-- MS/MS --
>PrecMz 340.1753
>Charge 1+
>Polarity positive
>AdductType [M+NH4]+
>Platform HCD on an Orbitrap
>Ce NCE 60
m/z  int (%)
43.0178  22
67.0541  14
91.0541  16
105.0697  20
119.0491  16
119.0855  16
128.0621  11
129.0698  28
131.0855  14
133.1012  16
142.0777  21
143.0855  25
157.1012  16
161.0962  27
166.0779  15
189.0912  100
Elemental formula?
C17H22O6
Pathway/superclass/class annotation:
Terpenoids; Sesquiterpenoids; Guaiane sesquiterpenoids
Title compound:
Solstitialin A 13-acetate
Candidate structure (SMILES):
C1(=C)C(O)CC2C(=C)CCC3C(OC(=O)C3(O)COC(C)=O)C12
Top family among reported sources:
Asteraceae
